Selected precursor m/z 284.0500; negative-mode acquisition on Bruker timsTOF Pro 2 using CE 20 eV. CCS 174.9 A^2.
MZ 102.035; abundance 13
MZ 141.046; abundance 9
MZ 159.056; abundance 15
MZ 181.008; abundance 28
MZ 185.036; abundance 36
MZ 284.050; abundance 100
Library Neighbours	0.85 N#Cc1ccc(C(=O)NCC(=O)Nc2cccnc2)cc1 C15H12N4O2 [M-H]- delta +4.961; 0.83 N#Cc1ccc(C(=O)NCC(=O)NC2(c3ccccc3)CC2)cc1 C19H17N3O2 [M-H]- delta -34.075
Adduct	[M-H]-
Candidate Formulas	C14H11N3O2S (+0.3 ppm), C22H7N (-2.0 ppm), C13H16ClNO2S (-6.1 ppm), C10H11N3O7 (-8.5 ppm); 40 CHNOPSFCl formulas within 10 ppm
Formula	C14H11N3O2S
Smiles	N#Cc1ccc(C(=O)NCC(=O)Nc2ccsc2)cc1
